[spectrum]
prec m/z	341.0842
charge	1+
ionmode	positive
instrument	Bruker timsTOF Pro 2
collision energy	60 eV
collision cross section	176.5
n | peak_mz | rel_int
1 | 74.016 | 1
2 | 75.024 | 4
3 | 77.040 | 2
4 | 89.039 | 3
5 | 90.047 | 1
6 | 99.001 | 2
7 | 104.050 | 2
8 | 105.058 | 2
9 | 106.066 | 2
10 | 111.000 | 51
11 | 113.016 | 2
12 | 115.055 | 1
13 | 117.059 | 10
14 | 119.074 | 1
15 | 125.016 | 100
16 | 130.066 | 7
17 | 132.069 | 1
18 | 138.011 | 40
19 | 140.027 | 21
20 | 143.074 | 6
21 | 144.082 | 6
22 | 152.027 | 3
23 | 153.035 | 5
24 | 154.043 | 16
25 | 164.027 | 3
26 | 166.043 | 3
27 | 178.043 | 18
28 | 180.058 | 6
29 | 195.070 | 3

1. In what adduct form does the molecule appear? [M+H]+
2. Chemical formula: C14H17ClN4O2S
3. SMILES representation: c1cc(N2CCC(NS(=O)(=O)c3ccnn3C)C2)ccc1Cl
